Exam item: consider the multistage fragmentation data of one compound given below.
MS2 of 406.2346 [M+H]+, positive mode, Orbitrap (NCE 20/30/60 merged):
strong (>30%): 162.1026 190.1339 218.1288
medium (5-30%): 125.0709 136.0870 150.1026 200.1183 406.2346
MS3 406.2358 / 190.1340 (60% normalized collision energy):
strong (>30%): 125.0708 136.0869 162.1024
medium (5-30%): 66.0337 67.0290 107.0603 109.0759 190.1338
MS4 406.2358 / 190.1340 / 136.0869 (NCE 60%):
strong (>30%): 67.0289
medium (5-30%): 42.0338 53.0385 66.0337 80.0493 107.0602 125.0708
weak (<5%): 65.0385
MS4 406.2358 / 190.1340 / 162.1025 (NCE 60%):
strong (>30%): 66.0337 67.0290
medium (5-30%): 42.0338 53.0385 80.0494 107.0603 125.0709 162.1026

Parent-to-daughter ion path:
C22H28N7O+, minus C11H12N4O gives C11H16N3+, minus C4H6 gives C7H10N3+
C22H28N7O+, minus C11H12N4O gives C11H16N3+, minus C2H4 gives C9H12N3+
{"formula": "C22H27N7O", "smiles": "C1CCC(C(=O)Nc2n[nH]c(CCc3ccccc3)n2)CN1c1nc(C)cc(C)n1"}
